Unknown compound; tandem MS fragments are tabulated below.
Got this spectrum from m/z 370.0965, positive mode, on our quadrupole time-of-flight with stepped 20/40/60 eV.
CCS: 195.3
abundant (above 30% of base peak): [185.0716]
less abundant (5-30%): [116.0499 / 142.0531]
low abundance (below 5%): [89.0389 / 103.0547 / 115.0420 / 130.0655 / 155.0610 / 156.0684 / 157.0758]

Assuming [M+H]+, what neutral mass results? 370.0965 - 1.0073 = 369.0892 Da.
formula_candidates=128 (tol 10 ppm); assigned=C19H16ClN3O3; error=+3.3 ppm; rdbe=13
My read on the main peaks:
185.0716 C11H9N2O+, loss of C8H8ClNO2
142.0531 C9H6N2+, loss of C10H11ClNO3
The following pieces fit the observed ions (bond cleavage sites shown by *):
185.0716 *C(=O)c1cc(C)n(-c2ccccc2)n1
142.0531 *c1cc(*)n(-c2ccccc2)n1
Identified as methyl 2-chloro-4-(5-methyl-1-phenyl-1H-pyrazole-3-amido)benzoate (C19H16ClN3O3); SMILES: COC(=O)c1ccc(NC(=O)c2cc(C)n(-c3ccccc3)n2)cc1Cl
